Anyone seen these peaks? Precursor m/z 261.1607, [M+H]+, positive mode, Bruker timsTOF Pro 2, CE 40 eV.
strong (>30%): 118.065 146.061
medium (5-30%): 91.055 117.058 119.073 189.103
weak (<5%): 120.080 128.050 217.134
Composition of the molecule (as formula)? C15H20N2O2. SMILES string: CC1(C)C(O)CC1NC(=O)C1CC1c1cccnc1.
